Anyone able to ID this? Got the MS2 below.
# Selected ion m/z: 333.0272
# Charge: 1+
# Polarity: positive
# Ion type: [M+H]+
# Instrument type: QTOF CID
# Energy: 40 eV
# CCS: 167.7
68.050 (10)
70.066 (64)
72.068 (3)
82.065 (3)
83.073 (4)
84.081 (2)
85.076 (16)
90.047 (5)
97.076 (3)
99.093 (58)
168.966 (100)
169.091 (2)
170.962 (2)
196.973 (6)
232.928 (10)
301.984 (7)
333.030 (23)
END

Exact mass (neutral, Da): 332.0194
Precursor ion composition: C12H18BrN2O2S+
Assign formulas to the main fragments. 301.984 C11H13BrNO2S+; 232.928 C7H6BrO2S+; 168.966 C7H6Br+; 99.093 C5H11N2+; 90.047 C7H6+; 85.076 C4H9N2+; 70.066 C4H8N+; 68.050 C4H6N+
m/z 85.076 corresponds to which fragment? C4H9N2+
Which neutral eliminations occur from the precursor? CH5N (methylamine) to 301.984
Hallmark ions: 70.066 = pyrrolinium (proline/pyrrolidine immonium)
Deduce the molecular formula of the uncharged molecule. C12H17BrN2O2S
What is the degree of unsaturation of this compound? 5
Which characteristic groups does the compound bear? secondary amine, sulfonamide, benzene ring, pyrrolidine, aryl bromide
Proposed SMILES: Cc1ccc(Br)cc1S(=O)(=O)N(C)C1CCNC1
